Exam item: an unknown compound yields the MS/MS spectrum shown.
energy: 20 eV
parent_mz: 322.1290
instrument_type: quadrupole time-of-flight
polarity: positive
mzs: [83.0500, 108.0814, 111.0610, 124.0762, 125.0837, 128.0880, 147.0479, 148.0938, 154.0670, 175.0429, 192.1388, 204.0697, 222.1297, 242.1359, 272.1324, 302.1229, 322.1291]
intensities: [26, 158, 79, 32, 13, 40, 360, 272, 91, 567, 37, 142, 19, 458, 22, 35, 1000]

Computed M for [M+H]+: 322.1290 - 1.0073 = 321.1217
46 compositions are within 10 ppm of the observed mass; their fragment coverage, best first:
C12H15F4N5O +1.4 ppm, 100%
C14H21F2NO3S +2.2 ppm, 100%
C9H19N7O4S -0.6 ppm, 79%
C15H14F3N5 +5.0 ppm, 72%
Tied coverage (C14H21F2NO3S / C12H15F4N5O). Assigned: C14H21F2NO3S | +2.2 ppm | RDBE 4
Breaking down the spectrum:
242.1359 C13H18F2NO+, loss of CH4O2S
204.0697 C8H14NO3S+, loss of C6H8F2
175.0429 C7H11O3S+, loss of C7H11F2N
148.0938 C7H12F2N+, loss of C7H10O3S
147.0479 C6H11O2S+, loss of C8H11F2NO
Fragment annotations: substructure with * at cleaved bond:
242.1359 *CC1(CC(=O)N2CCC3(C)C(C2)C3(F)F)CC1
175.0429 *C(=O)CC1(CS(C)(=O)=O)CC1
148.0938 *N1CCC2(C)C(C1)C2(F)F
147.0479 *CC1(CS(C)(=O)=O)CC1
Result: 1-{7,7-difluoro-6-methyl-3-azabicyclo[4.1.0]heptan-3-yl}-2-[1-(methanesulfonylmethyl)cyclopropyl]ethan-1-one | C14H21F2NO3S | CC12CCN(C(=O)CC3(CS(C)(=O)=O)CC3)CC1C2(F)F
